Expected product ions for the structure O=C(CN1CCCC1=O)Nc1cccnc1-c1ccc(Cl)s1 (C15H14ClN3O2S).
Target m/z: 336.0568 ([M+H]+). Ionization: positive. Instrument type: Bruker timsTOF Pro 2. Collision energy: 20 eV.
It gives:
336.0571:100[C15H15ClN3O2S+] 98.0608:86[C5H8NO+] 126.0558:62[C6H8NO2+] 211.0098:25[C9H8ClN2S+]
